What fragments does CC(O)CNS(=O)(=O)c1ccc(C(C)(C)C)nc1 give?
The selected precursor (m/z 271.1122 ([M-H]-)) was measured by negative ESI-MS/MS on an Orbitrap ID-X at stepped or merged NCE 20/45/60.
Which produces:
strong [> 30 %]	271.111 / 213.070
medium [5–30 %]	149.108 / 198.059
weak [≤ 5 %]	79.981 / 63.962 / 77.965 / 64.970 / 197.039
